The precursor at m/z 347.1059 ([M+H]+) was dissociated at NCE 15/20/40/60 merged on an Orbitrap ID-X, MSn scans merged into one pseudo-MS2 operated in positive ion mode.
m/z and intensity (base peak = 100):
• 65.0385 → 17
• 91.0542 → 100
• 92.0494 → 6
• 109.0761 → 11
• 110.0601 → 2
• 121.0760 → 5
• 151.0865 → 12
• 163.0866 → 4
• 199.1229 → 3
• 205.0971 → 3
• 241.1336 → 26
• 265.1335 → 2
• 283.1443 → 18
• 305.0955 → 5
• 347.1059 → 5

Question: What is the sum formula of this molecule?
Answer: C17H18N2O4S
Question: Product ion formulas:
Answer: 151.0865 C8H11N2O+; 109.0761 C6H9N2+; 91.0542 C7H7+
Question: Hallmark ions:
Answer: 91.0542 = benzyl/tropylium
Question: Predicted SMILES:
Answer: CC(=O)Nc1cccc(NC(=O)CS(=O)(=O)Cc2ccccc2)c1
